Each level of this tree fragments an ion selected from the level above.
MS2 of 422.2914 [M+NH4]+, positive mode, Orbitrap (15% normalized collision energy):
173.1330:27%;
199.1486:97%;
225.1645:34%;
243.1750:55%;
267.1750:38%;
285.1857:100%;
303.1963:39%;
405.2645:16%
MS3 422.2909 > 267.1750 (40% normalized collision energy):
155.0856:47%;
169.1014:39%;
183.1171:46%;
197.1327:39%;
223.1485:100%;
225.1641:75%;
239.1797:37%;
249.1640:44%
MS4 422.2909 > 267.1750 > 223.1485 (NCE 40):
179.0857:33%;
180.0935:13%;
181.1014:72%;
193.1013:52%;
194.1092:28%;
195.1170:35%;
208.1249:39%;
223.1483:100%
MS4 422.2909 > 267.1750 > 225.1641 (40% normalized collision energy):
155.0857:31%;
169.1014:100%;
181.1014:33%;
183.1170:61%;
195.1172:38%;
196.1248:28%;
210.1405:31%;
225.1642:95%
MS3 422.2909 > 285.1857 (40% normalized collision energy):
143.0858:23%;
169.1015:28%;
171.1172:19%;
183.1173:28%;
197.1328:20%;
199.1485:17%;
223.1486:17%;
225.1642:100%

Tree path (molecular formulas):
C24H40NO5+ -(C5H17NO4)-> C19H23O+ -(C2H4O)-> C17H19+
C24H40NO5+ -(C5H17NO4)-> C19H23O+ -(C2H2O)-> C17H21+
C24H40NO5+ -(C5H15NO3)-> C19H25O2+
1. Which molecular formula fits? C24H36O5
2. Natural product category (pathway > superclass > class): Polyketides; Cyclic polyketides; Monacolins and Monacolin derivatives
3. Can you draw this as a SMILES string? CCC(C)C(=O)OC1CC(C)C=C2C=CC(C)C(CCC3CC(O)CC(=O)O3)C21
4. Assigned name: lovastatin
